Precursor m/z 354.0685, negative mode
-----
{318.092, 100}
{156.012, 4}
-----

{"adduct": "[M+Cl]-", "formula": "C15H17N3O3S", "fragments": "318.092 C15H16N3O3S-; 156.012 C6H6NO2S-", "smiles": "Cc1ccc(C(=O)NCCNS(=O)(=O)c2ccccc2)cn1", "instrument": "Orbitrap ID-X", "collision_energy": "NCE 20%"}
